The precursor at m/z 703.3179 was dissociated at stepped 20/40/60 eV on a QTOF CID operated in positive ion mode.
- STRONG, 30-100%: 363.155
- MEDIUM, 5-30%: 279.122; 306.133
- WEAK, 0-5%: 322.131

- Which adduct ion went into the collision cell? [2M+Na]+
- What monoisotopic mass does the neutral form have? 340.1648
- Chemical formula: C17H20N6O2
- Output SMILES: O(C)C1CC(c2nc(-c3cccnc3)c[nH]2)N(Cc2nonc2C)C1
- What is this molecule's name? 3-{2-[(2S,4R)-4-methoxy-1-[(4-methyl-1,2,5-oxadiazol-3-yl)methyl]pyrrolidin-2-yl]-1H-imidazol-4-yl}pyridine
